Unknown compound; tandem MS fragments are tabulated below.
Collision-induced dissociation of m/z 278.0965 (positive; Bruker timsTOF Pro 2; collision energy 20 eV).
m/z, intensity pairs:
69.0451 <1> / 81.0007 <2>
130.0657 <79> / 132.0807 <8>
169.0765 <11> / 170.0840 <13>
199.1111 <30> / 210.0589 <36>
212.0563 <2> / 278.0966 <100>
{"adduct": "[M+H]+", "neutral_mass": "277.0885", "precursor_ion": "C13H16N3O2S+", "fragments": "210.0589 C10H12NO2S+, 199.1111 C12H13N3+, 130.0657 C9H8N+", "formula": "C13H15N3O2S", "rdbe": "8", "groups": "aniline nitrogen; sulfonamide; benzene ring; imidazole", "smiles": "CS(=O)(=O)N1CC(n2ccnc2)Cc2ccccc21"}
